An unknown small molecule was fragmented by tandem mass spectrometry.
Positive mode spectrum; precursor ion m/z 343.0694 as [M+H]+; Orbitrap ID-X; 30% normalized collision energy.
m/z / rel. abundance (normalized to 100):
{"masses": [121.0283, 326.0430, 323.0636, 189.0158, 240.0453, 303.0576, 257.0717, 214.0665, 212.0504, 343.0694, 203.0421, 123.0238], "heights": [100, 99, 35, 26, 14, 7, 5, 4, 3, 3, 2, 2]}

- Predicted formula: C15H10F4N2O3
- Inferred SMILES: NC(=O)c1cc(NC(=O)c2ccccc2OC(F)(F)F)ccc1F
- Library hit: 2-fluoro-5-[2-(trifluoromethoxy)benzamido]benzamide
